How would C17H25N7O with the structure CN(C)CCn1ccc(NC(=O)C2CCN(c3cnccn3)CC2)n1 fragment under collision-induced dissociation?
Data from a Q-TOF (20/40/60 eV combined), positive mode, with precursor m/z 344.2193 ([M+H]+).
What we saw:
344.220	999 C17H26N7O+
190.098	317 C10H12N3O+
162.103	116 C9H12N3+
134.072	47 C7H8N3+
108.056	147 C5H6N3+
72.081	405 C4H10N+
70.066	27 C4H8N+
CCS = 182.8
